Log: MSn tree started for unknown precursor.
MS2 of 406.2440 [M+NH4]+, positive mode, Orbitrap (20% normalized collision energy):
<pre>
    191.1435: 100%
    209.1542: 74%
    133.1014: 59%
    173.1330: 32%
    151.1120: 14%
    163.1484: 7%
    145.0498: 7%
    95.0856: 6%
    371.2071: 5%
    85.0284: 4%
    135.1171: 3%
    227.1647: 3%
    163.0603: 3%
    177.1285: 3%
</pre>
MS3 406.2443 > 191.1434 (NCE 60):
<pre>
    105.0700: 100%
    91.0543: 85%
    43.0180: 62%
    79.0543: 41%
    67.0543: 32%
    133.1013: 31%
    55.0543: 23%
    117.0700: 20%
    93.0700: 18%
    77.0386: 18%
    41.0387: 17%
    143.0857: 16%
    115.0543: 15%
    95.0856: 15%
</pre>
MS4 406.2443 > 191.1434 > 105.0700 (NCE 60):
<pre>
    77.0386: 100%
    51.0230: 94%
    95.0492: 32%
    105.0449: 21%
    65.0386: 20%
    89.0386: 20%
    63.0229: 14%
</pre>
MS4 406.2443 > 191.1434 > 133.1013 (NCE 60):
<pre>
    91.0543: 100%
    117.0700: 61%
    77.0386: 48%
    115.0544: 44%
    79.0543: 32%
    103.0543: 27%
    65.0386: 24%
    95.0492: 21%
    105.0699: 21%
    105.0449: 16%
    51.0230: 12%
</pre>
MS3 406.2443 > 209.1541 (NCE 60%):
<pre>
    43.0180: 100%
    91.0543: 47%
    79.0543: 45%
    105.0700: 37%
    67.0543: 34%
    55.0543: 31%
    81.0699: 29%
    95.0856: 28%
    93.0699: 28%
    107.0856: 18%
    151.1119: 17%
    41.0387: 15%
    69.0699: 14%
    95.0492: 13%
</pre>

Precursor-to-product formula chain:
C19H36NO8+ -(C6H17NO7)-> C13H19O+ -(C5H10O)-> C8H9+
C19H36NO8+ -(C6H17NO7)-> C13H19O+ -(C3H6O)-> C10H13+
C19H36NO8+ -(C6H15NO6)-> C13H21O2+
1. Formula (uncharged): C19H32O8
2. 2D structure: CC(=O)CCC1=C(C)C(OC2OC(CO)C(O)C(O)C2O)C(O)CC1(C)C
